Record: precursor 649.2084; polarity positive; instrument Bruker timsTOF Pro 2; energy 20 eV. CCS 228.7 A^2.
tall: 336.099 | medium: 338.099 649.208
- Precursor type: [2M+Na]+
- Neutral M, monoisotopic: 313.1096
- What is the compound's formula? C13H19N3O4S
